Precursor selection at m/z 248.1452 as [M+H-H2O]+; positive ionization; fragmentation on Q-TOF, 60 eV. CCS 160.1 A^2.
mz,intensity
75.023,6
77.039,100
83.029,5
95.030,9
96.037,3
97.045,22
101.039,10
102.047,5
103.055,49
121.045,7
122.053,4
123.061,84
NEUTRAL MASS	265.1478
FRAGMENTS	123.061 C8H8F+; 97.045 C6H6F+; 77.039 C6H5+
FORMULA	C15H20FNO2
RDBE	6
GROUPS	amide, alcohol, benzene ring, aryl fluoride
SMILES	Cc1cc(CNC(=O)CC(C)(O)C2CC2)ccc1F
